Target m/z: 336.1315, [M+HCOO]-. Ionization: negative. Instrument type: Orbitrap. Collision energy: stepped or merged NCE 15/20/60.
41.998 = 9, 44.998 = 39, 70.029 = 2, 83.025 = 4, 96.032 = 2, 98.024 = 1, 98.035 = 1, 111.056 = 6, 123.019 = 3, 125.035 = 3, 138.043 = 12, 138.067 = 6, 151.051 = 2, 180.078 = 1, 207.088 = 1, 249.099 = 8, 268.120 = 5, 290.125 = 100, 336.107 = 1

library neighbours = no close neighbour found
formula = C13H17N5O3
smiles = Cc1noc(C)c1NC(=O)Cn1nc2n(c1=O)CCCC2
